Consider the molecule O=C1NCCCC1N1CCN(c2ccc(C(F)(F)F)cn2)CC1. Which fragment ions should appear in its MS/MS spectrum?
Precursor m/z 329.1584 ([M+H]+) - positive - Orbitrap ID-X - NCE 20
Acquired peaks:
**5 to 30%** 189.0634 [C8H8F3N2+] 232.1059 [C10H13F3N3+] 70.0649 [C4H8N+]
**over 30%** 329.1584 [C15H20F3N4O+]
